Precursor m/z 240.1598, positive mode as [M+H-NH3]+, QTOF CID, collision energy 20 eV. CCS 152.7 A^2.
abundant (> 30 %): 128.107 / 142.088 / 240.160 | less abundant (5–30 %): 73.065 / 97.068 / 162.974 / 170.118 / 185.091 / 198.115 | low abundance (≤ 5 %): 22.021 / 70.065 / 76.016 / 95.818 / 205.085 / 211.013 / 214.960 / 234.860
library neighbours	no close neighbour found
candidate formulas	C13H24N2O3 (+1.5 ppm), C11H21FN6 (-8.2 ppm), C13H24F4 (-9.1 ppm)
formula	C13H24N2O3
smiles	CCC1CN(C(=O)C2(CN)CCOCC2)CCO1
